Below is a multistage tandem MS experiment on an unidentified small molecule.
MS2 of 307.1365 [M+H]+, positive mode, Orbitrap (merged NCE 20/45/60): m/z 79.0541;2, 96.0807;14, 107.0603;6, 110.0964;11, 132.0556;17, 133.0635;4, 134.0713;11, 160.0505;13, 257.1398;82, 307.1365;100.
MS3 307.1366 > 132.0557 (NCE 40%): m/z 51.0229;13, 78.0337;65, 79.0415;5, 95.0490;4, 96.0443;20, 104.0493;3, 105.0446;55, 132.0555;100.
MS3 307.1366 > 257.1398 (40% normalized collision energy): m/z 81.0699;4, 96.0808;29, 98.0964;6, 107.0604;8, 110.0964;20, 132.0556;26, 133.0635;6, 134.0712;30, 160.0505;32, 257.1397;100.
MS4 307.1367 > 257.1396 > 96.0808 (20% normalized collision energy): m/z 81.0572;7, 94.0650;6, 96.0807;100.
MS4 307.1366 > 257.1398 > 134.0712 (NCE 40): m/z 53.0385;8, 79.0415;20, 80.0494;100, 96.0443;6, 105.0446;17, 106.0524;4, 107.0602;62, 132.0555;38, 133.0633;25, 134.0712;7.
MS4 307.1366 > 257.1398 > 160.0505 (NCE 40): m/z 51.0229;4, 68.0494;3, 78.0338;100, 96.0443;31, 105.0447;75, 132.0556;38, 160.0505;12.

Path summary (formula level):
C15H17F2N4O+ -(C8H11F2NO)-> C7H6N3+
C15H17F2N4O+ -(CF2)-> C14H17N4O+ -(C8H7N3O)-> C6H10N+
C15H17F2N4O+ -(CF2)-> C14H17N4O+ -(C7H9NO)-> C7H8N3+
C15H17F2N4O+ -(CF2)-> C14H17N4O+ -(C6H11N)-> C8H6N3O+
Which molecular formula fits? C15H16F2N4O. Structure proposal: c12cccnc1cnn2CC(=O)N1CCC2(CC1)CC2(F)F.
